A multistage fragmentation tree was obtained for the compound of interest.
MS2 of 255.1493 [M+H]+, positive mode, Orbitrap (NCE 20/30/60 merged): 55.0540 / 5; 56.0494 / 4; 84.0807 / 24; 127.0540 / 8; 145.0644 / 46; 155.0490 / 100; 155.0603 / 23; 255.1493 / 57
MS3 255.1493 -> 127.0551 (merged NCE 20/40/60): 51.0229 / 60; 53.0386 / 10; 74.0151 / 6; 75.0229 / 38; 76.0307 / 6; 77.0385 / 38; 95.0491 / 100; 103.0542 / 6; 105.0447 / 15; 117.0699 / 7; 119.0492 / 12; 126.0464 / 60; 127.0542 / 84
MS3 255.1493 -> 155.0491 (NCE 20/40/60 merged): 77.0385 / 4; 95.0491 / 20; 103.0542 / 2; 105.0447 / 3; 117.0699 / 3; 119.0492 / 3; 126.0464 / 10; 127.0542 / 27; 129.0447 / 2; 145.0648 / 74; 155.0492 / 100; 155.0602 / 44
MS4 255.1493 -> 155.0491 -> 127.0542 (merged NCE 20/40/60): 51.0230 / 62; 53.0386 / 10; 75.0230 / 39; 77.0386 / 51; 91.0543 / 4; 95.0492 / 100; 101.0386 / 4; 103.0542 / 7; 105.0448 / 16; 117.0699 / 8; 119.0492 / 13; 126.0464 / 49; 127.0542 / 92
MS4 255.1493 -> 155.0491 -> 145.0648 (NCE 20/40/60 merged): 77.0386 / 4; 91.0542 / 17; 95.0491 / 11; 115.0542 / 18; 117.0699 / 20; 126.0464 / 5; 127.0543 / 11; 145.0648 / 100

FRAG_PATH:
C16H19N2O+ -(C6H12N2O)-> C10H7+
C16H19N2O+ -(C5H12N2)-> C11H7O+ -(CO)-> C10H7+
Best-fit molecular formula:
C16H18N2O
Can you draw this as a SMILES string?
c1ccc2ccc(C(=O)NC3CCNCC3)cc2c1
